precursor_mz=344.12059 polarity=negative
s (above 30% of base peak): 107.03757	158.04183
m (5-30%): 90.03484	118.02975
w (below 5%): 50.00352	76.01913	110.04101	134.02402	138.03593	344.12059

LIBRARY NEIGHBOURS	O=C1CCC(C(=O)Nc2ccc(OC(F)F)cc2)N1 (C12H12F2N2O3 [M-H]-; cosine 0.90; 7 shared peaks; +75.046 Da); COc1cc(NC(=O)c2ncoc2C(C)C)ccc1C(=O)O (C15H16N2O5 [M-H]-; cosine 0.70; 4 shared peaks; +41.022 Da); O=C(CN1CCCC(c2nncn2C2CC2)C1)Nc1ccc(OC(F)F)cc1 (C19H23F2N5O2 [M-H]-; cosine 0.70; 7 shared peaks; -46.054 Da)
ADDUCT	[M-H]-
CANDIDATE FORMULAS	C12H27NO6S2 (-0.3 ppm), C13H17F6N3O (+0.8 ppm), C8H24ClN9S2 (-1.7 ppm), C18H17F2N3O2 (-2.9 ppm), C19H21FNO2P (-4.4 ppm); 36 CHNOPSFCl formulas within 5 ppm
FORMULA	C18H17F2N3O2
FRAGMENTS	158.04183 C7H6F2NO-; 138.03593 C7H5FNO-; 118.02975 C7H4NO-; 107.03757 C6H5NO-; 90.03484 C6H4N-
SMILES	CCn1cc(NC(=O)Nc2ccc(OC(F)F)cc2)c2ccccc21
INSTRUMENT	Orbitrap ID-X, MSn scans merged into one pseudo-MS2
COLLISION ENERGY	NCE 15/20/40/60 merged
